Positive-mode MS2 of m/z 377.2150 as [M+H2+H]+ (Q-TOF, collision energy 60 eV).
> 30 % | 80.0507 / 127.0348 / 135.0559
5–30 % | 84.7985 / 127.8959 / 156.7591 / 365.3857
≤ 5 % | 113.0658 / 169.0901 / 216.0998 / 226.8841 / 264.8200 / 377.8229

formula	C20H24F2N4O
precursor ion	C20H27F2N4O+
groups	amide; tertiary amine; benzene ring; pyrrolidine; pyrimidine; aryl fluoride
smiles	Cc1ncc(C(=O)NC2CCN(C(C)C)C2c2ccc(F)c(F)c2)c(C)n1
